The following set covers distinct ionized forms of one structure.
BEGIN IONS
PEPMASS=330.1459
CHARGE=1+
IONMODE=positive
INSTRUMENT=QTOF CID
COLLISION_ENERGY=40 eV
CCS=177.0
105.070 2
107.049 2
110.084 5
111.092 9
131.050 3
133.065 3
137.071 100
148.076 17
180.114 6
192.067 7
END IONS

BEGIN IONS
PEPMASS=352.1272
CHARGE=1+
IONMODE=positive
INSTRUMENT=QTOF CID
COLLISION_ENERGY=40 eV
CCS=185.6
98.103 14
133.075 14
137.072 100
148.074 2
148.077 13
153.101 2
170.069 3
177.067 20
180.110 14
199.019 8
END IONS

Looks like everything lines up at 329.1386 from 330.1459 as [M+H]+; 329.1380 from 352.1272 as [M+Na]+ neutral.
FORMULA: C17H19N3O4
FRAGMENTS: from the [M+Na]+ precursor, 148.077 C9H10NO+; 137.072 C7H9N2O+; 133.075 C6H10N2Na+
SMILES: Cc1nn(C)c(C)c1C(=O)N1CCOc2ccccc2C1C(=O)O
